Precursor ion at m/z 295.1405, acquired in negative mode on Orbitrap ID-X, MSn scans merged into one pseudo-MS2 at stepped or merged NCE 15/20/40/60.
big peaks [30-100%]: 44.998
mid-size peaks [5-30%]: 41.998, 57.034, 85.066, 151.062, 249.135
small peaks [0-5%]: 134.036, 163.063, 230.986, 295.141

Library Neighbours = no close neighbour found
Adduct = [M+HCOO]-
Formula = C12H18N4O2
Smiles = O=C(NCCC1(O)CCC1)NCc1cccnn1
Name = 3-[2-(1-hydroxycyclobutyl)ethyl]-1-[(pyridazin-3-yl)methyl]urea
